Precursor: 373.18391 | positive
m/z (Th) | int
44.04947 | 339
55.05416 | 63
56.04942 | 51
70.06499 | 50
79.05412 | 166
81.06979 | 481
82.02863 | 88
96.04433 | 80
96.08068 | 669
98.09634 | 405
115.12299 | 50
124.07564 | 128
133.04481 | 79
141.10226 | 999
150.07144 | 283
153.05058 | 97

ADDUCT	[M+H]+
FORMULA	C17H23F3N4O2
GROUPS	urea, benzene ring, piperidine, trifluoromethyl
SMILES	NC(=O)NCC1CCCN(C(=O)NCCc2ccccc2C(F)(F)F)C1
INSTRUMENT	Orbitrap ID-X
COLLISION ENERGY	NCE 60%
